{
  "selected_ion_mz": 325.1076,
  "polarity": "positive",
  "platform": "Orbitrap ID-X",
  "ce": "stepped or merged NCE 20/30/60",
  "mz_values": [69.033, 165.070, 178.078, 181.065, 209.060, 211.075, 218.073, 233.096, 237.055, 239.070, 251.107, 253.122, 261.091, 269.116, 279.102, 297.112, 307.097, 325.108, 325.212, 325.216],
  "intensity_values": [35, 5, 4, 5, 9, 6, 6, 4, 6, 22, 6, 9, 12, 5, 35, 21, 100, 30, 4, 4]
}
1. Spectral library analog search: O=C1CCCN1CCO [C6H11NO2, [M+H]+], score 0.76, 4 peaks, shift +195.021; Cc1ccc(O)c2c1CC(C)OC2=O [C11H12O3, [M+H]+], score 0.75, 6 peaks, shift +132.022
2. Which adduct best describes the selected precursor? [M+H-2H2O]+
3. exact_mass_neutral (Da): 360.1209
4. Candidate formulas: C16H20F3N2O2P (0.0 ppm), C10H14F2N10O3 (-1.1 ppm), C19H20O7 (+1.5 ppm); 51 CHNOPSFCl formulas within 5 ppm
5. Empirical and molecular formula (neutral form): C19H20O7
6. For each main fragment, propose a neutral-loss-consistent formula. 307.097 C19H15O4+, 279.102 C18H15O3+, 69.033 C4H5O+
7. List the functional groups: ketone; phenol; alcohol; benzene ring; epoxide
8. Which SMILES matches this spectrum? CC1CC(=O)C2C(O)(C1)CC(O)C13OC21C(=O)c1cccc(O)c1C3O
